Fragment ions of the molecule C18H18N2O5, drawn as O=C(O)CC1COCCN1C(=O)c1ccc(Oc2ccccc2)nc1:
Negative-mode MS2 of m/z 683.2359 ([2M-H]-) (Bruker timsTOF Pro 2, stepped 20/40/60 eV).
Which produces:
- 30-100%: 297.1257 / 341.1154
- 5-30%: 170.0610
- 0-5%: 239.0825
